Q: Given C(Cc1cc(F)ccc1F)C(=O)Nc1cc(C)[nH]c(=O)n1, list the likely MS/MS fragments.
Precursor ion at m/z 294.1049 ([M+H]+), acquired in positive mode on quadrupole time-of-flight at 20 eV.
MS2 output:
Mz:126.067 y:999 ion:C5H8N3O+; Mz:141.052 y:84 ion:C8H7F2+; Mz:294.106 y:98 ion:C14H14F2N3O2+
CCS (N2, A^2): 164.9
